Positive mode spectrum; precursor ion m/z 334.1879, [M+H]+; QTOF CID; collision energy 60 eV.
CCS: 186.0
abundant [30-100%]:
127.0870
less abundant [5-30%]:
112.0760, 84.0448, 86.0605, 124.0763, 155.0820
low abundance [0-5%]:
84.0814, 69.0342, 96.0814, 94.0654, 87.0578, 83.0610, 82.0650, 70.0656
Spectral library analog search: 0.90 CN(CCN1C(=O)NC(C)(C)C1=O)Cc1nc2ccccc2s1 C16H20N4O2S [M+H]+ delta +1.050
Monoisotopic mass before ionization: 333.1801
Formula: C16H23N5O3
Write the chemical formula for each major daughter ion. 127.0870 C6H11N2O+, 124.0763 C7H10NO+, 112.0760 C6H10NO+, 86.0605 C4H8NO+, 84.0448 C4H6NO+
Propose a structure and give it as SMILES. CC1(C)NC(=O)N(CCN2CCC(c3nc(C4CC4)no3)C2)C1=O
